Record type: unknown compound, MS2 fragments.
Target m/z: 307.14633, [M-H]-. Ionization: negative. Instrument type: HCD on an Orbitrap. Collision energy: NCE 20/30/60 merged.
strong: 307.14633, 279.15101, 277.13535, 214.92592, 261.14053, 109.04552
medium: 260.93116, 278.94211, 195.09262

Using [M-H]-, the arithmetic 307.14633 + 1.0073 gives 308.1536 Da for M.
Q: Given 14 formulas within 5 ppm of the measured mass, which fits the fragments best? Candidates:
C16H21FN2O3 0.0 ppm, 70%
C17H25O3P -1.7 ppm, 56%
C9H21FN8OS -2.3 ppm, 44%
C18H25ClO2 -2.3 ppm, 40%
C9H18F2N8O2 +5.0 ppm, 18%
No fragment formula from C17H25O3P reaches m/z 109.04552, yet C16H21FN2O3 explains it as C7H6F-.
The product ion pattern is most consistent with C16H21FN2O3 (mass error 0.0 ppm, RDBE 7).
Working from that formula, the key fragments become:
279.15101 C15H20FN2O2-, loss of carbon monoxide (CO)
277.13535 C15H18FN2O2-, loss of formaldehyde (CH2O)
261.14053 C15H18FN2O-, loss of CH2O2
195.09262 C13H11N2-, loss of C3H9FO3
109.04552 C7H6F-, loss of C9H14N2O3
With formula C16H21FN2O3, the structure that explains the spectrum is Cc1ccc(CNC(=O)CN2CCCCC(O)C2=O)cc1F.
